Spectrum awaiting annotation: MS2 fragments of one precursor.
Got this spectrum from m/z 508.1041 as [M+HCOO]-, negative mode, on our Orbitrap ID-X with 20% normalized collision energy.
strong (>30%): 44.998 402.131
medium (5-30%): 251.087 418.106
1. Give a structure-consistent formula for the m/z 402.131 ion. C23H18BFNO4-
2. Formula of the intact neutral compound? C24H19BFNO5S
3. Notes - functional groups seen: imide, thioether, benzene ring, aryl fluoride
4. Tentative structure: O=C1SC(=Cc2ccc(OCc3cccc(B(O)O)c3)cc2)C(=O)N1Cc1ccc(F)cc1
